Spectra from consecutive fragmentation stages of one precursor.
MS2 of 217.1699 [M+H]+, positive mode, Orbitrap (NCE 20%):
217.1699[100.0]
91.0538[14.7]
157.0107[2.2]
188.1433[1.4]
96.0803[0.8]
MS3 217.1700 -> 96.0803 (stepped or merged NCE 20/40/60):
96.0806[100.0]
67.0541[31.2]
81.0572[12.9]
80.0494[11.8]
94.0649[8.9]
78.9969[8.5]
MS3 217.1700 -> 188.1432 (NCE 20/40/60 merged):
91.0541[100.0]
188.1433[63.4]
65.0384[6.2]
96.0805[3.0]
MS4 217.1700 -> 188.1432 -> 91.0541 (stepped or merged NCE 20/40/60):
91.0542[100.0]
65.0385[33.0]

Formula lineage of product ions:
C14H21N2+ -(C8H11N)-> C6H10N+
C14H21N2+ -(CH3N)-> C13H18N+ -(C6H11N)-> C7H7+
formula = C14H20N2
smiles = c1ccc(CN2CCC3(CC2)CNC3)cc1
